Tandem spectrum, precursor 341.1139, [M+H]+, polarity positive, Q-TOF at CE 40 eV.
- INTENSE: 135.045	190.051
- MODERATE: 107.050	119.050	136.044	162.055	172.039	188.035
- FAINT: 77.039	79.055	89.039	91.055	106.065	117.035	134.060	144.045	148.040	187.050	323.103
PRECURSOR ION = C18H17N2O5+
FORMULA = C18H16N2O5
GROUPS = carboxylic acid; amide; lactam; benzene ring
SMILES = c1(C(=O)NCc2cccc(C(=O)O)c2)cccc2c1OC(C)C(=O)N2
